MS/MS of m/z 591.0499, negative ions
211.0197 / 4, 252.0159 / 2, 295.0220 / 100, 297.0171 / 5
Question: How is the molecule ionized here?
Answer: [2M-H]-
Question: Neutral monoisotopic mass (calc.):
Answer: 296.0289
Question: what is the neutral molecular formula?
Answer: C12H12N2O3S2
Question: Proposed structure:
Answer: Cc1ccc(NC(=O)c2ccsc2)cc1S(N)(=O)=O
Question: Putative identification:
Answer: N-(4-methyl-3-sulfamoylphenyl)thiophene-3-carboxamide
Question: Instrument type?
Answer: Bruker timsTOF Pro 2
Question: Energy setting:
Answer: 40 eV
Question: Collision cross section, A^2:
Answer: 221.8
